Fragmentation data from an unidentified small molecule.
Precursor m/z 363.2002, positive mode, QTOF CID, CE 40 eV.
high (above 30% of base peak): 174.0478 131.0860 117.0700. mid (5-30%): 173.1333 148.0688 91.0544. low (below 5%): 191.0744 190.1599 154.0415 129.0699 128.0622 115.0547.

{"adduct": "[M+H]+", "neutral_mass": "362.1918", "diagnostic_ions": "91.0544 = benzyl/tropylium", "formula": "C19H24F2N4O", "groups": "urea, benzene ring, pyrazole", "smiles": "CC1(C)CCC(CNC(=O)Nc2ccn(CC(F)F)n2)c2ccccc21", "name": "3-[1-(2,2-difluoroethyl)-1H-pyrazol-3-yl]-1-[(4,4-dimethyl-1,2,3,4-tetrahydronaphthalen-1-yl)methyl]urea"}
